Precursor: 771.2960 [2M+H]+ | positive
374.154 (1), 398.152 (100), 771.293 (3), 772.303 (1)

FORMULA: C20H20FN3O4
RDBE: 12
INSTRUMENT: Bruker timsTOF Pro 2
COLLISION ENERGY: 20 eV
CCS: 259.9
